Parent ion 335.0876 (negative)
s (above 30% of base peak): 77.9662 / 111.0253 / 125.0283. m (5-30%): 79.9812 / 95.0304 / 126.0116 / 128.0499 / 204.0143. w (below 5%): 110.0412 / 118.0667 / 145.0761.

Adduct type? [M-H]-
Formulas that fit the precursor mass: C12H20ClF3O5 (-0.8 ppm), C16H17FN2O3S (+1.4 ppm), C15H20Cl2F2N2 (-6.8 ppm); 93 CHNOPSFCl formulas within 10 ppm
Based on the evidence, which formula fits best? C16H17FN2O3S
What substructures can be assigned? methoxy, primary amine, sulfonamide, benzene ring, aryl fluoride
What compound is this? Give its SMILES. COc1ccc(F)cc1S(=O)(=O)NC1Cc2ccccc2C1N
Instrument: Bruker timsTOF Pro 2
Which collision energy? 60 eV
CCS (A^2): 172.8
